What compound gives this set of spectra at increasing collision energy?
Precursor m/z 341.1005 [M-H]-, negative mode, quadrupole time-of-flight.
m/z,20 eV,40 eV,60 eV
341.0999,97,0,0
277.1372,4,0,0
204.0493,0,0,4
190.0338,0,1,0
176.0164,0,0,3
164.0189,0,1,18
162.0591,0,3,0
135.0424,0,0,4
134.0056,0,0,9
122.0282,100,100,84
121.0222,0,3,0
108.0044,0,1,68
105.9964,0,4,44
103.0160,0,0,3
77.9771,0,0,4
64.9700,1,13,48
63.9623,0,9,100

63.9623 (O2S-) becomes the base peak at high energy, while 122.0282 (C3H8NO2S-) holds that role at low energy.
1. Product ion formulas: 164.0189 C8H6NOS-, 122.0282 C3H8NO2S-, 108.0044 C6H4S-, 105.9964 C2H4NO2S-, 64.9700 HO2S-, 63.9623 O2S-
2. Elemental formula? C15H22N2O3S2
3. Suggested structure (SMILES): CSc1ccc(C(=O)N2CCC(S(=O)(=O)NC(C)C)C2)cc1
